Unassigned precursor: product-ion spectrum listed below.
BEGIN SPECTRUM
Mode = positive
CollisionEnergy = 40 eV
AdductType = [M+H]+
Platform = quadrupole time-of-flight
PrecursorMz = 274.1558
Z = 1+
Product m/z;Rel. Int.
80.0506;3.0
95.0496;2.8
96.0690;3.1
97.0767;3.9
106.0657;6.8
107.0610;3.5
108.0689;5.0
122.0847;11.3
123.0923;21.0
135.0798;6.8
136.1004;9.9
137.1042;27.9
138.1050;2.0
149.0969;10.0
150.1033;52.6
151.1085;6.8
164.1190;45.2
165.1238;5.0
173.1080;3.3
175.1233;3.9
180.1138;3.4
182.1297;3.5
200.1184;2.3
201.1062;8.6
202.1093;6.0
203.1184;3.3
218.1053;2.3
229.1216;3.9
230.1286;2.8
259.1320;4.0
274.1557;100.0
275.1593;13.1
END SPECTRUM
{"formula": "C15H19N3O2", "smiles": "CCc1cc(N2CCOC(c3ccco3)C2)nc(C)n1", "name": "4-(6-ethyl-2-methylpyrimidin-4-yl)-2-(furan-2-yl)morpholine"}
